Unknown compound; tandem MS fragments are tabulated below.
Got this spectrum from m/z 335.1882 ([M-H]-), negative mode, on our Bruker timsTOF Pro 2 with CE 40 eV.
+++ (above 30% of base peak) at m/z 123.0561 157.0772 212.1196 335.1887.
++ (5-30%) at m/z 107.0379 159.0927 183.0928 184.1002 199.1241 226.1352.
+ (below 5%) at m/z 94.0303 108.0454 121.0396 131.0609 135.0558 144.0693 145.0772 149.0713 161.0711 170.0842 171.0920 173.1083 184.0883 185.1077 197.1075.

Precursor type [M-H]-; M(neutral) = 335.1882 + 1.0073 = 336.1955 Da.
Of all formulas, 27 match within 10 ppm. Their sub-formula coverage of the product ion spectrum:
C20H24N4O +1.4 ppm, 100%
C17H25FN4O2 -2.0 ppm, 100%
C18H29N2O2P -3.5 ppm, 100%
C17H28N4OS -8.6 ppm, 100%
Candidate C20H24N4O preferred (+1.4 ppm, RDBE 11); candidates such as C17H25FN4O2 achieve the same coverage only with more heteroatom kinds.
Observed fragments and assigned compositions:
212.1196 C13H14N3-, loss of C7H9NO
199.1241 C13H15N2-, loss of C7H8N2O
183.0928 C12H11N2-, loss of C8H12N2O
157.0772 C10H9N2-, loss of C10H14N2O
123.0561 C6H7N2O-, loss of C14H16N2
For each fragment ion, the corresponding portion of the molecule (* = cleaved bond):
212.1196 *N1CCCC(c2nc3cc(C)ccc3[nH]2)C1
199.1241 *CCCC(C*)c1nc2cc(C)ccc2[nH]1
Final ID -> COc1ncccc1CN1CCCC(c2nc3cc(C)ccc3[nH]2)C1 | C20H24N4O
